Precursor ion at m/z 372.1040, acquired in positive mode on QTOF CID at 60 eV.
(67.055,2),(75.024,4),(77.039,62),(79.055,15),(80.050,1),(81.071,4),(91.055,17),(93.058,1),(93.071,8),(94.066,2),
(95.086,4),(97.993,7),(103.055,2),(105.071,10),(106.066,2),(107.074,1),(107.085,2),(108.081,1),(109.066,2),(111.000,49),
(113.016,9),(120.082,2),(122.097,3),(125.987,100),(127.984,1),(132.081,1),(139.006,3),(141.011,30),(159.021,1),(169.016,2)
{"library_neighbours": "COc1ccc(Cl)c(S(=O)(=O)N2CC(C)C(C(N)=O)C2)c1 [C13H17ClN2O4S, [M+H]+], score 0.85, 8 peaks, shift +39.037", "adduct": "[M+H]+", "formula": "C17H22ClNO4S", "diagnostic_ions": "77.039 = phenyl", "rdbe": "7", "smiles": "COc1ccc(Cl)c(S(=O)(=O)N2CC3(CCOCC3)C2C2CC2)c1"}
